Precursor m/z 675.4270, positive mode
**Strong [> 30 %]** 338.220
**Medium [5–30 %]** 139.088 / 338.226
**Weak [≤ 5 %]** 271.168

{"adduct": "[2M+H]+", "neutral_mass": "337.2114", "formula": "C16H27N5O3", "smiles": "Cc1nn(C)c(OC)c1CN1CCC2C(C1)NC(=O)N2CCOC", "instrument": "Bruker timsTOF Pro 2", "collision_energy": "20 eV", "ccs": "253.3"}
